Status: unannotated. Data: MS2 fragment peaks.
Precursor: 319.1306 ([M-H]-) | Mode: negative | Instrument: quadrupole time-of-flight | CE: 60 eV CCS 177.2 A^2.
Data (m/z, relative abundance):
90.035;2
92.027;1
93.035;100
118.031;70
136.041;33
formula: C16H20N2O5
groups: carboxylic acid; amide; benzene ring; piperidine
smiles: CC1CCCN(C(=O)COc2ccc(C(N)=O)cc2)C1C(=O)O
